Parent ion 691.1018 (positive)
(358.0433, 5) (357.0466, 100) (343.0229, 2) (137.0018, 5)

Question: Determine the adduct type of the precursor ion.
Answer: [2M+Na]+
Question: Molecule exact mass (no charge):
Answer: 334.0558
Question: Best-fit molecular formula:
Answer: C14H14N4O2S2
Question: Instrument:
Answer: Bruker timsTOF Pro 2
Question: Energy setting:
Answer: 60 eV
Question: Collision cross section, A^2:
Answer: 235.8
